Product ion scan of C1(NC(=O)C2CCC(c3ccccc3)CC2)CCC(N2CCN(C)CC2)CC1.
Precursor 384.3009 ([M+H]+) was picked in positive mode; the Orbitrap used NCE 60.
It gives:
204.1386 21 "C13H18NO+"
159.1167 13 "C12H15+"
117.0696 8 "C9H9+"
101.1071 100 "C5H13N2+"
99.0914 12 "C5H11N2+"
98.0962 18 "C6H12N+"
91.0540 72 "C7H7+"
81.0696 60 "C6H9+"
79.0540 7 "C6H7+"
70.0649 7 "C4H8N+"
58.0649 35 "C3H8N+"
56.0493 26 "C3H6N+"
